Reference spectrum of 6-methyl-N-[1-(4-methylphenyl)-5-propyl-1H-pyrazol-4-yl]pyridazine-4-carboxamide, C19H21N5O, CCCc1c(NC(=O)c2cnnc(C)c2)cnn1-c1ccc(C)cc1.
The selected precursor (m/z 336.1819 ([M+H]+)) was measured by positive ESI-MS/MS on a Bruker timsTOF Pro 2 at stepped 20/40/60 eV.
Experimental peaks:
Tall (30-100%): 336.1829. Medium (5-30%): 91.0545, 118.0659, 160.1123, 187.1118. Short (0-5%): 94.0533, 95.0606, 123.0557, 186.1034, 199.1226, 200.1199, 214.1343, 215.1418, 242.1295.
Ion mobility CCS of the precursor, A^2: 190.5
